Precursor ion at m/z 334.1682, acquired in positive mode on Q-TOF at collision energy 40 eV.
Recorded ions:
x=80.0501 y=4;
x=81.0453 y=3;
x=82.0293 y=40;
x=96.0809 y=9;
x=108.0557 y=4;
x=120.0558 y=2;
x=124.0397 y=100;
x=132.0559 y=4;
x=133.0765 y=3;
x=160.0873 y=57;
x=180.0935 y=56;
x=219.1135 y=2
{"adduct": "[M+H]+", "formula": "C16H20FN5O2", "smiles": "Cc1noc(C)c1C(=O)N(C)CC1CC(F)CN1c1cccnn1"}
